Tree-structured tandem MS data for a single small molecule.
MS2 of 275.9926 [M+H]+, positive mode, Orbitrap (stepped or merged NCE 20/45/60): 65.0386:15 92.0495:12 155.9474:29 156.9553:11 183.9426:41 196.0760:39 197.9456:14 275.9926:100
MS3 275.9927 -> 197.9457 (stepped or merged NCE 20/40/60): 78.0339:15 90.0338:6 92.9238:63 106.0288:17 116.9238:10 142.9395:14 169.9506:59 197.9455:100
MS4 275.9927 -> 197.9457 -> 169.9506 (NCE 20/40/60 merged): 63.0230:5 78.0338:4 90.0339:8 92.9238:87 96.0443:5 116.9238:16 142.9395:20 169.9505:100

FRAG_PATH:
C13H10NOSe+ -(C6H6)-> C7H4NOSe+ -(CO)-> C6H4NSe+
Formula: C13H9NOSe
Name: ebselen
Smiles: c1cccc(-n2[se]c3ccccc3c2=O)c1
